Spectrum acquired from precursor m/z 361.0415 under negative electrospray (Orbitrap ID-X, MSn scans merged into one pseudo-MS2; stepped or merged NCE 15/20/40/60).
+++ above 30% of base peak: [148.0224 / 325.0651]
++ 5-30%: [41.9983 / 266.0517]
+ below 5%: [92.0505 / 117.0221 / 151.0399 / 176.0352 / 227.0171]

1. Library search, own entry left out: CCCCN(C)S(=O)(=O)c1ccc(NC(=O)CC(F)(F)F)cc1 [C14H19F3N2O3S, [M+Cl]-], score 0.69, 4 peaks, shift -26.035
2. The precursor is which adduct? [M+Cl]-
3. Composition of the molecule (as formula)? C17H14N2O3S
4. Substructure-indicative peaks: 41.9983 = cyanate
5. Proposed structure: COC(=O)c1ccc(NC(=O)c2ccc3nc(C)sc3c2)cc1
6. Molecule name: 4-[[(2-methyl-1,3-benzothiazol-6-yl)-oxomethyl]amino]benzoic acid methyl ester
